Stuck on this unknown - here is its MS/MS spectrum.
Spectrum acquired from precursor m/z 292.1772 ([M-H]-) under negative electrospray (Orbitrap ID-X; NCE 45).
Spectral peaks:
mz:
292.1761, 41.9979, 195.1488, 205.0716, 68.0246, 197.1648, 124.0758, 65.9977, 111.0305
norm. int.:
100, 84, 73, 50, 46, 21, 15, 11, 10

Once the [M-H]- adduct is accounted for, M = 292.1772 + 1.0073 = 293.1845 Da.
5 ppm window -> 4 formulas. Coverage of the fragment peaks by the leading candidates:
C9H24ClN9 +0.5 ppm, 34%
C14H31NOS2 -0.8 ppm, 46%
C13H27NO6 +2.2 ppm, 27%
C14H23N5O2 -2.4 ppm, 100%
A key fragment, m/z 68.0246, matches C2H2N3- derived from C14H23N5O2 and has no counterpart in C14H31NOS2.
Top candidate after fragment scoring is C14H23N5O2 at -2.4 ppm with RDBE 6.
Which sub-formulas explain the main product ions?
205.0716 C9H9N4O2-, loss of C5H13N
197.1648 C11H21N2O-, loss of C3HN3O
124.0758 C7H10NO-, loss of C7H12N4O
68.0246 C2H2N3-, loss of C12H20N2O2
41.9979 CNO-, loss of C13H22N4O; cyanate
The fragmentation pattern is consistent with CC(C)C(C)NC(=O)C1CCN(C(=O)c2cn[nH]n2)CC1, formula C14H23N5O2.
